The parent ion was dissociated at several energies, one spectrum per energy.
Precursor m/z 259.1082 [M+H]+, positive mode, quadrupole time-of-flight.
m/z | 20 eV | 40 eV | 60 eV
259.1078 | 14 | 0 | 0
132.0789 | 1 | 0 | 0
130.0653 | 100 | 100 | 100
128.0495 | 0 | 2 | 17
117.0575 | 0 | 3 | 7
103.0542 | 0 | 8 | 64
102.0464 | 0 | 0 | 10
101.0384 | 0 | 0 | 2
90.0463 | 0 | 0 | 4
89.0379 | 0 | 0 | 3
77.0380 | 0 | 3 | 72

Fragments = 130.0653 C9H8N+; 128.0495 C9H6N+; 77.0380 C6H5+
Formula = C14H14N2O3
Smiles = C(=O)(O)C1CN(C(=O)Cn2ccc3ccccc32)C1
